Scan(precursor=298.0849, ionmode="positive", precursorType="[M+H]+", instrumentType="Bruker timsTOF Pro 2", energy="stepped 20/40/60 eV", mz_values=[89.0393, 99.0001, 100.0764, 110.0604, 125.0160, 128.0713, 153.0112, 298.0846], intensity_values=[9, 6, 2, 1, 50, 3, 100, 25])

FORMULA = C14H16ClNO4
SMILES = Cc1ccc(C(=O)N2CCC(O)(C(=O)O)CC2)cc1Cl
